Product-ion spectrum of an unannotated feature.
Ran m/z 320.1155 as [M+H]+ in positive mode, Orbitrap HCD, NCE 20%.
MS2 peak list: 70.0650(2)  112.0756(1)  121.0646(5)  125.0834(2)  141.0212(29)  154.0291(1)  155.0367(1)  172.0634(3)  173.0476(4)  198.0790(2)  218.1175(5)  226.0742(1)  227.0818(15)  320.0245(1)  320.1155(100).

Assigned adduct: [M+H]+. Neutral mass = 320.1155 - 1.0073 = 319.1082 Da.
Mass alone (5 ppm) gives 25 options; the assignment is C16H18ClN3O2, error -1.7 ppm, RDBE 9.
Breaking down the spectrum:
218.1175 C13H16NO2+, loss of C3H3ClN2
172.0634 C7H11ClN3+, loss of C9H8O2
141.0212 C6H6ClN2+, loss of C10H13NO2
121.0646 C8H9O+, loss of C8H10ClN3O
Interpreted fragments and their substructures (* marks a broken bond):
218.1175 *CC1CN(C(=O)C(C)Oc2ccccc2)C1
172.0634 *N1CC(Cn2cc(Cl)cn2)C1
121.0646 *C(C)Oc1ccccc1
Final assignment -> 1-{3-[(4-chloro-1H-pyrazol-1-yl)methyl]azetidin-1-yl}-2-phenoxypropan-1-one, C16H18ClN3O2, c1ccccc1OC(C)C(=O)N1CC(Cn2cc(Cl)cn2)C1
